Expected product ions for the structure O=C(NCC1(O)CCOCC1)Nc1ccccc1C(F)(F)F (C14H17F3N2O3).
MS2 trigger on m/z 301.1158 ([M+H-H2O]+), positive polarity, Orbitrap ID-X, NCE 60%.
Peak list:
41.0384 11 C3H5+
42.0336 10 C2H4N+
43.0176 17 C2H3O+
67.0538 37 C5H7+
68.0490 8 C4H6N+
69.0694 40 C5H9+
79.0538 31 C6H7+
81.0569 8 C5H7N+
84.0803 27 C5H10N+
95.0487 8 C6H7O+
96.0803 20 C6H10N+
97.0643 100 C6H9O+
128.0614 22
145.0390 8 C8H5N2O+
153.0340 38
168.0251 19 C8H4F2NO+
